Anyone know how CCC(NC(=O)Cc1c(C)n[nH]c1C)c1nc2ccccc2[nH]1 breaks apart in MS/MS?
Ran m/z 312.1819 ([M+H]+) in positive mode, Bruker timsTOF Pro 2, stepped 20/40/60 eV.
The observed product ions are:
• [68.0496,21] = C4H6N+
• [92.0497,79] = C6H6N+
• [109.0763,255] = C6H9N2+
• [118.0528,23] = C7H6N2+
• [119.0605,94] = C7H7N2+
• [131.0608,85] = C8H7N2+
• [137.0713,25] = C7H9N2O+
• [154.0977,26] = C7H12N3O+
• [159.0921,999] = C10H11N2+
• [176.1184,107] = C10H14N3+
• [312.1825,435] = C17H22N5O+
CCS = 178.2
